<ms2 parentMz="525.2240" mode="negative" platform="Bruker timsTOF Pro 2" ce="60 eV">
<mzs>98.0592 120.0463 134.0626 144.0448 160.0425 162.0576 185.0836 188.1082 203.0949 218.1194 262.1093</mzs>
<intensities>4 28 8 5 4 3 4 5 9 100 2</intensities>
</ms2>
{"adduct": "[2M-H]-", "formula": "C14H17NO4", "rdbe": "7", "name": "2-methoxy-4-{[(2-methylcyclopropyl)formamido]methyl}benzoic acid", "smiles": "COc1cc(CNC(=O)C2CC2C)ccc1C(=O)O"}
